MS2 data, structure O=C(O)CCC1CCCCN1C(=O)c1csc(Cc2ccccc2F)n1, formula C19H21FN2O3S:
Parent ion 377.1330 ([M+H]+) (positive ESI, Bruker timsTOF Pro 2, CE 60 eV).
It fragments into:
intense (over 30%): [109.0451 [C7H6F+],152.0095,220.0232 [C11H7FNOS+]]
moderate (5 to 30%): [141.0172,148.0562,154.0057,165.0167,191.0204 [C10H6FNS+],192.0283 [C10H7FNS+]]
faint (up to 5%): [84.9746,121.0453,122.0963 [C8H12N+],123.0014 [C5H3N2S+],140.1069 [C8H14NO+],159.0478,193.0268,222.0219 [C10H8NO3S+]]
